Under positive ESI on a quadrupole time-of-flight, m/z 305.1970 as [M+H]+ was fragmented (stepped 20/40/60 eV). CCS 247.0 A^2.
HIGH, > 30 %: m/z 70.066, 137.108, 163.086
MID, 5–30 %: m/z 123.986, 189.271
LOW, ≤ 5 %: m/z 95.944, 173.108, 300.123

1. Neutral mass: 304.1899
2. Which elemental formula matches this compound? C16H24N4O2
3. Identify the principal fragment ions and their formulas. 163.086 C9H11N2O+; 137.108 C8H13N2+; 70.066 C4H8N+
4. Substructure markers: 70.066 = pyrrolinium (proline/pyrrolidine immonium)
5. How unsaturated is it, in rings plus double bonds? 7
6. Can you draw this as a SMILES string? CCC(=O)N1CCC(NC(=O)Nc2c(C)cc(C)nc2C)C1
